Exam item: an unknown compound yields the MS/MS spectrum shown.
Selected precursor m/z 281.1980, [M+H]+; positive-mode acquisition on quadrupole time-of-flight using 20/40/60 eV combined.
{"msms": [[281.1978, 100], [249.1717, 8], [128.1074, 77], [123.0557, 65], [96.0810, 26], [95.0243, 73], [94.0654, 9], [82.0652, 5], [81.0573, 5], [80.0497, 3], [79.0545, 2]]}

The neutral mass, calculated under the [M+H]+ assumption, is 281.1980 - 1.0073 = 280.1907 Da.
Got 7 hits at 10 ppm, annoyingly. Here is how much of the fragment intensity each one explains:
C11H25FN4O3 -1.2 ppm, 33%
C14H24N4O2 +2.8 ppm, 100%
C12H29N2O3P -3.1 ppm, 33%
C9H25ClN8 +5.9 ppm, 79%
C11H28N4O2S -9.2 ppm, 28%
Discriminating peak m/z 249.1717: C14H24N4O2 explains as C13H21N4O+; C9H25ClN8 has no candidate.
On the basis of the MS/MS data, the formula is C14H24N4O2 (+2.8 ppm; 5 rings and double bonds).
Assign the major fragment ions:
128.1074 C7H14NO+, loss of C7H11N3O
123.0557 C6H7N2O+, loss of C8H18N2O
96.0810 C6H10N+, loss of C8H15N3O2
95.0243 C4H3N2O+, loss of C10H22N2O
94.0654 C6H8N+, loss of C8H17N3O2
Fragment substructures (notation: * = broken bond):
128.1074 *CC1CC(OC)CN1C
123.0557 *C(=O)c1cnn(CC)c1
96.0810 *CC1CC(*)CN1C
95.0243 *C(=O)c1cnn(*)c1
The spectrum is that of 1-ethyl-N-{[(2S,4S)-4-methoxy-1-methylpyrrolidin-2-yl]methyl}-N-methyl-1H-pyrazole-4-carboxamide, C14H24N4O2, SMILES CCn1cc(C(=O)N(C)CC2CC(OC)CN2C)cn1.
